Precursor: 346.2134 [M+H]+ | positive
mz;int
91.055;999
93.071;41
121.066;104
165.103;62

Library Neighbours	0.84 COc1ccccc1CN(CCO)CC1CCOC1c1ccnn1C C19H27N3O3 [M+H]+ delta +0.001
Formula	C19H27N3O3
Fragments	165.103 C9H13N2O+, 121.066 C8H9O+, 93.071 C7H9+, 91.055 C7H7+
Diagnostic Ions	91.055 = benzyl/tropylium
Smiles	c1(OC)ccccc1CN(CCO)CC1CCOC1c1nccn1C
Instrument	Bruker timsTOF Pro 2
Collision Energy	60 eV
Ccs	176.5
